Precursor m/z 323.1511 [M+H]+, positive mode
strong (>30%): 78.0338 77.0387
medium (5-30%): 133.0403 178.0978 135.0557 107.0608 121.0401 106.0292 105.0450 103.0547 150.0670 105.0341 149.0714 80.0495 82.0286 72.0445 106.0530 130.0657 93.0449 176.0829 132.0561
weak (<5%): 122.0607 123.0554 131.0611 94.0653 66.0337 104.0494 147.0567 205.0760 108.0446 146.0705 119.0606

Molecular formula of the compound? C18H18N4O2
Main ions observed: 178.0978 C9H12N3O+; 135.0557 C7H7N2O+; 133.0403 C7H5N2O+; 121.0401 C6H5N2O+; 107.0608 C6H7N2+; 106.0292 C6H4NO+; 78.0338 C5H4N+; 77.0387 C6H5+
Which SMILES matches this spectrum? CCNC(=O)c1ccc(NCc2cc(-c3ccccc3)on2)nc1
Which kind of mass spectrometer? Bruker timsTOF Pro 2
CE: 60 eV
Collision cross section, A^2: 185.8
